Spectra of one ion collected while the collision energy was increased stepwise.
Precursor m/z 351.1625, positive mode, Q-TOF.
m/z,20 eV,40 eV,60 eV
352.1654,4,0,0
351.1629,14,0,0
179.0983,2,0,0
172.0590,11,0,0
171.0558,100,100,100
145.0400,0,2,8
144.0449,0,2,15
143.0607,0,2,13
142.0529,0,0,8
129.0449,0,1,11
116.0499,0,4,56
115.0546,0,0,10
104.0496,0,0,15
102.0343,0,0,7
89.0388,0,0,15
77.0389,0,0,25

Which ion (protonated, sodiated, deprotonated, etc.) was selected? [M+H]+. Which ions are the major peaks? 171.0558 C10H7N2O+, 143.0607 C9H7N2+, 129.0449 C8H5N2+, 116.0499 C8H6N+, 115.0546 C9H7+, 104.0496 C7H6N+, 89.0388 C7H5+, 77.0389 C6H5+. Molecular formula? C20H19FN4O. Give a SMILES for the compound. O=C(c1cnn(-c2ccccc2)c1)N1CCN(c2ccccc2F)CC1.
